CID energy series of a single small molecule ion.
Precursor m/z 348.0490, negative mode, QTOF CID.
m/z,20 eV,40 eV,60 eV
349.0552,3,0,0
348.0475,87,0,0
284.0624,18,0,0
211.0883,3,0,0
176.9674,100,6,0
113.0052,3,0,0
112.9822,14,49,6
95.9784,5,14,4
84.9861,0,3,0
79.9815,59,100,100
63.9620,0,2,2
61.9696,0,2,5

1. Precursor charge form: [M-H]-
2. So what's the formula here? C15H15N3O3S2
3. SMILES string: COc1ccc2ccccc2c1CNc1ncc(S(N)(=O)=O)s1
